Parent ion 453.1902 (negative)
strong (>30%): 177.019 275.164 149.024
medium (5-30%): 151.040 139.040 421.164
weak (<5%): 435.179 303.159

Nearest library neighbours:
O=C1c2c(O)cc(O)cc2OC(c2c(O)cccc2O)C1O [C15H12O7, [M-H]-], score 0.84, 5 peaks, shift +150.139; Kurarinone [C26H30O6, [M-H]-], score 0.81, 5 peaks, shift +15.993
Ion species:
[M-H]-
Possible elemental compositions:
C22H31F5O2S (+2.2 ppm), C26H30O7 (-3.7 ppm), C18H32ClFN4O6 (-4.3 ppm); 98 CHNOPSFCl formulas within 5 ppm
Which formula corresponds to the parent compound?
C26H30O7
Report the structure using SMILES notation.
C=C(C)C(CC=C(C)C)Cc1c(O)cc(OC)c2c1OC(c1ccc(O)cc1O)C(O)C2=O
Library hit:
Kushenol I
From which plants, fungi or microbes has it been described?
Sophora flavescens, Megaselia flavescens, Gentiana straminea and others
Instrument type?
Orbitrap ID-X
Collision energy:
NCE 30
